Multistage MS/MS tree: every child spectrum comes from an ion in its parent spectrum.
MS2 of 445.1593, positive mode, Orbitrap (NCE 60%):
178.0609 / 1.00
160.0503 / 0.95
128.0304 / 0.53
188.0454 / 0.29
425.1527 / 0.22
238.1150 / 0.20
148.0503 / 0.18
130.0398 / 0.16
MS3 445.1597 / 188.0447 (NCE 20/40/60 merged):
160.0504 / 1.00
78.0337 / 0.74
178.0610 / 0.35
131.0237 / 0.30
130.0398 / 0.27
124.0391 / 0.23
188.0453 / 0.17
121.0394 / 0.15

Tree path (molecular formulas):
C21H20F3N6O2+, minus C12H14F3N3 gives C9H6N3O2+
Q: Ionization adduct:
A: [M+H]+
Q: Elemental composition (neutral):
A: C21H19F3N6O2
Q: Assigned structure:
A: O=C(Cn1cnc2ncccc2c1=O)N1CC2CN(c3ccc(C(F)(F)F)cn3)CC2C1
